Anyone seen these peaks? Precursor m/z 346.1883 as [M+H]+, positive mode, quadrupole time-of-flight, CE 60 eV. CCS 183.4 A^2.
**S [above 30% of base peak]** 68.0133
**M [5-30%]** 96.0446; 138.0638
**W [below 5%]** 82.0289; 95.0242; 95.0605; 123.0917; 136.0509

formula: C17H23N5O3
smiles: C1CN(C(=O)c2c(CC)noc2C)CCN1c1nccc(OCC)n1
name: 4-ethoxy-2-[4-(3-ethyl-5-methyl-1,2-oxazole-4-carbonyl)piperazin-1-yl]pyrimidine
